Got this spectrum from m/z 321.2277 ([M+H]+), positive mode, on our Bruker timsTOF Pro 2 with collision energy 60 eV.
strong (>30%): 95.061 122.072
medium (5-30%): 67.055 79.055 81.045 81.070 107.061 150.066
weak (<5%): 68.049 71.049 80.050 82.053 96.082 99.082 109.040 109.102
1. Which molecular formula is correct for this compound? C17H28N4O2
2. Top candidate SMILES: CCC1(CC)C(OC)CC1N(C)C(=O)NCc1ccnc(C)n1
